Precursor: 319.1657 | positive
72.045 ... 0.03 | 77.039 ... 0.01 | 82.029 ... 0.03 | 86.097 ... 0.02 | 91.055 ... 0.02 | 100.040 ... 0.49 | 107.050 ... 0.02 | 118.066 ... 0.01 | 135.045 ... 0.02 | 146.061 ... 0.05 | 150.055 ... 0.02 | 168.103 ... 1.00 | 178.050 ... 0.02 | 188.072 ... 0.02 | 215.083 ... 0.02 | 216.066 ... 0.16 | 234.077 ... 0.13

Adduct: [M+H]+
Candidate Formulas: C17H22N2O4 (+1.5 ppm), C10H19F5N6 (-2.2 ppm), C15H27O5P (-3.7 ppm), C15H27FN2S2 (-4.9 ppm); 34 CHNOPSFCl formulas within 10 ppm
Formula: C17H22N2O4
Groups: carboxylic acid, amide, benzene ring
Smiles: Cc1ccc(C(=O)O)cc1NC(=O)CCC(=O)NC1CCCC1
Name: 3-[3-(cyclopentylcarbamoyl)propanamido]-4-methylbenzoic acid
Instrument: Bruker timsTOF Pro 2
Collision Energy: 20/40/60 eV combined
Ccs: 183.6
